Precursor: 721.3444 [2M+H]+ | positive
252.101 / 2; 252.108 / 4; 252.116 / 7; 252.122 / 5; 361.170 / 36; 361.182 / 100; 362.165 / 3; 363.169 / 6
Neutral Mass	360.1699
Formula	C20H20N6O
Smiles	CN(c1cccnn1)C1CCN(c2ncnc3c2oc2ccccc23)CC1
Instrument	Bruker timsTOF Pro 2
Collision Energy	40 eV
